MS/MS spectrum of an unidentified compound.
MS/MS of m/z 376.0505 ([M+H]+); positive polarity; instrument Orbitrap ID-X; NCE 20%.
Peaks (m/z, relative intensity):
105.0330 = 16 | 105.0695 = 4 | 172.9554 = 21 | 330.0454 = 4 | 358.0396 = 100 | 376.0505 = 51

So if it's [M+H]+, the molecule itself is 376.0505 - 1.0073 = 375.0432 Da.
Tolerance 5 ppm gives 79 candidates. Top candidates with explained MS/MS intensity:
C13H12F2N3O6P +0.1 ppm, 100%
C14H12ClF2N3O5 -0.3 ppm, 100%
C19H15Cl2NO3 +0.9 ppm, 100%
C11H15F2NO9S -0.9 ppm, 100%
Coverage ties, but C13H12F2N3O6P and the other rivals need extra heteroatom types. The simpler C19H15Cl2NO3 is right (+0.9 ppm; RDBE 12).
Peak-by-peak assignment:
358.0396 C19H14Cl2NO2+, loss of water (H2O)
330.0454 C18H14Cl2NO+, loss of formic acid (or H2O + CO) (CH2O2)
Parts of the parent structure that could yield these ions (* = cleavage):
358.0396 *C(=O)CCCc1nc(-c2ccc(Cl)c(Cl)c2)c(-c2ccccc2)o1
330.0454 *CCCc1nc(-c2ccc(Cl)c(Cl)c2)c(-c2ccccc2)o1
Record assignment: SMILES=O=C(O)CCCc1nc(-c2ccc(Cl)c(Cl)c2)c(-c2ccccc2)o1; formula=C19H15Cl2NO3
